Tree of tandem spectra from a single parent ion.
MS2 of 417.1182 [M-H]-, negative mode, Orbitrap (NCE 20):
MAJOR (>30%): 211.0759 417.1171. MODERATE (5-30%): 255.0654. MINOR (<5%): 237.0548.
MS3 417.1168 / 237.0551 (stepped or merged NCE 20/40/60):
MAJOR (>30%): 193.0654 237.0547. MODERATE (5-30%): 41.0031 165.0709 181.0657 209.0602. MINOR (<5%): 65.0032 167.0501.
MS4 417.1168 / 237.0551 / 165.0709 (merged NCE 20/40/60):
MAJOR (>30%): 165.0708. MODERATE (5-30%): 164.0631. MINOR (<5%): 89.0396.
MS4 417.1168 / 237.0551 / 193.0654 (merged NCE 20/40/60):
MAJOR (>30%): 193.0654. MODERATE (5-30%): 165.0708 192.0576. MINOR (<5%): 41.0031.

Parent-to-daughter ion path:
C21H21O9-, minus C6H12O6 gives C15H9O3-, minus C2O3 gives C13H9-
C21H21O9-, minus C6H12O6 gives C15H9O3-, minus CO2 gives C14H9O-
Q: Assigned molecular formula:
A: C21H22O9
Q: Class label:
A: Phenylpropanoids and polyketides / Stilbenes
Q: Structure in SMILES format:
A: C(=O)(OC1OC(CO)C(O)C(O)C1O)c1c(O)cc(O)cc1C=Cc1ccccc1
Q: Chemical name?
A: [3,4,5-trihydroxy-6-(hydroxymethyl)oxan-2-yl] 2,4-dihydroxy-6-[(E)-2-phenylethenyl]benzoate
